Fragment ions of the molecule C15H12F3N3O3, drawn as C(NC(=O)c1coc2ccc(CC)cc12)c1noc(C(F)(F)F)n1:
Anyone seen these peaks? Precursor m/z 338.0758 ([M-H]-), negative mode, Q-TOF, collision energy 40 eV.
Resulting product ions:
strong (>30%): 136.996
medium (5-30%): 68.995 86.999 145.066
Collision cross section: 188.8
